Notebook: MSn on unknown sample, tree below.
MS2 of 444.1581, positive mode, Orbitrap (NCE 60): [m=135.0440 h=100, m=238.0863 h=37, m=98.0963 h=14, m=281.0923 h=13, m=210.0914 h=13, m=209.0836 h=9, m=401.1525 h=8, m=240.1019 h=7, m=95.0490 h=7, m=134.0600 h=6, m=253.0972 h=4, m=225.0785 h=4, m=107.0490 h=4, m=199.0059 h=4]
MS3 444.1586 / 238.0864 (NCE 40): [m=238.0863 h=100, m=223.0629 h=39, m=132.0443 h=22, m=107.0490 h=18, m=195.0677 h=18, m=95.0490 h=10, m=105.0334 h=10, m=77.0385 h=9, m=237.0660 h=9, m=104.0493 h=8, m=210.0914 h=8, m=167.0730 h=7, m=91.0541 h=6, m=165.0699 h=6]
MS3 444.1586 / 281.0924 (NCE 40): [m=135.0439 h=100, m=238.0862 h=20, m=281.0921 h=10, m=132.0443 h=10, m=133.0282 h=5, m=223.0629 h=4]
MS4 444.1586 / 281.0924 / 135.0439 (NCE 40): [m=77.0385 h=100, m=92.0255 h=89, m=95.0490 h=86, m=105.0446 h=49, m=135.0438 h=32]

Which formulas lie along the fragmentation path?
C22H26N3O5S+, minus C6H13NO2S gives C16H13N2O3+
What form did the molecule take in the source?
[M+H]+
Formula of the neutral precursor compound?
C22H25N3O5S
Proposed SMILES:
O=S(=O)(c1cc(-c2nnc(-c3ccccc3OC)o2)ccc1OC)N1CCCCCC1
What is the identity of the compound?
1-{2-METHOXY-5-[5-(2-METHOXYPHENYL)-1,3,4-OXADIAZOL-2-YL]BENZENESULFONYL}AZEPANE
